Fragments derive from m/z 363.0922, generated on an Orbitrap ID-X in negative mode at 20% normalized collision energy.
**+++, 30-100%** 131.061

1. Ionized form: [M-H]-
2. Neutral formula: C19H16N4O2S
3. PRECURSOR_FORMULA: C19H15N4O2S-
4. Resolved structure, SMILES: Cc1ccc(-n2nnnc2SCc2cc(=O)oc3cc(C)ccc23)cc1
